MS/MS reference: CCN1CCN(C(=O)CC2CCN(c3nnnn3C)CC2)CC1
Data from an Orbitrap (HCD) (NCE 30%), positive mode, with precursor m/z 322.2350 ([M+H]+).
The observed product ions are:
80.049: 96 C5H6N+; 82.065: 609 C5H8N+; 86.096: 270 C5H12N+; 112.099: 132 C6H12N2+; 113.107: 413 C6H13N2+; 115.123: 465 C6H15N2+; 122.060: 264 C7H8NO+; 126.091: 403 C7H12NO+; 138.102: 655; 141.102: 299 C7H13N2O+; 157.133: 201 C8H17N2O+; 180.113: 405; 182.129: 157; 223.181: 153 C13H23N2O+; 236.176: 1000 C13H22N3O+; 238.192: 217 C13H24N3O+; 279.218: 108; 292.214: 150; 294.229: 208; 322.235: 182 C15H28N7O+
